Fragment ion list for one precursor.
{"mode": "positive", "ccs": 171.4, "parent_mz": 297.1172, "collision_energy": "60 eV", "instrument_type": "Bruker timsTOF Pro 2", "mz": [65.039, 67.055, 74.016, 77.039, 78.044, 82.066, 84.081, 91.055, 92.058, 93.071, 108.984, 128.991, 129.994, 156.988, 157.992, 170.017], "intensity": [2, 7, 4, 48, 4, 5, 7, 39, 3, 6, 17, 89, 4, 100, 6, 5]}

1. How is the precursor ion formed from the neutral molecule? [M+H]+
2. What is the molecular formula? C15H18ClFN2O
3. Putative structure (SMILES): CN(C(=O)c1cccc(F)c1Cl)C1CC2CCC(C1)N2
